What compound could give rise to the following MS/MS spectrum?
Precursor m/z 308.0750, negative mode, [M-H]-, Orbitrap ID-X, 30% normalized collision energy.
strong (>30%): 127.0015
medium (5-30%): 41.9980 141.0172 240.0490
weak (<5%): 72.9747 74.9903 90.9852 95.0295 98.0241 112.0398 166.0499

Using [M-H]-, the arithmetic 308.0750 + 1.0073 gives 309.0823 Da for M.
Accurate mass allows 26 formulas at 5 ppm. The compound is C15H16FNO3S (-3.9 ppm, 8 rings plus double bonds).
Going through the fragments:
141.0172 C7H6FS-, loss of C8H9NO3
127.0015 C6H4FS-, loss of C9H11NO3
112.0398 C5H6NO2-, loss of C10H9FOS
98.0241 C4H4NO2-, loss of C11H11FOS
72.9747 C2HOS-, loss of C13H14FNO2
41.9980 CNO-, loss of C14H15FO2S; cyanate
Candidate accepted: CC(O)(CNC(=O)CSc1ccc(F)cc1)c1ccco1, C15H16FNO3S.
